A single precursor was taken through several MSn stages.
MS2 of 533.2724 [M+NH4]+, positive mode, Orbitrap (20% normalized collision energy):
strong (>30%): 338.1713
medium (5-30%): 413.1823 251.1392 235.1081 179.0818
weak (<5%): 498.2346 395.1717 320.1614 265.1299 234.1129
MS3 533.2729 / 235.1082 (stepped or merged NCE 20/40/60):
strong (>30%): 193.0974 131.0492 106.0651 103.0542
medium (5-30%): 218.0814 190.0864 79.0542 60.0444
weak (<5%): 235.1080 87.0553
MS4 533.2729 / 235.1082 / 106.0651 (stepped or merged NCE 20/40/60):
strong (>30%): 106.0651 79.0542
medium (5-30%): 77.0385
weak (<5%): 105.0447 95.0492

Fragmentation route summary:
C25H37N6O7+, minus C13H22N4O4 gives C12H15N2O3+, minus C5H7NO3 gives C7H8N+
FORMULA: C25H33N5O7
CLASS: Organic acids and derivatives > Peptidomimetics > Hybrid peptides
SMILES: C(=O)(NC(CO)C(=O)NC(CC(=O)NC(CC)C(=O)O)c1ccccc1)C(CC)NC(=O)c1ccc[nH]1
NAME: Asterinin D
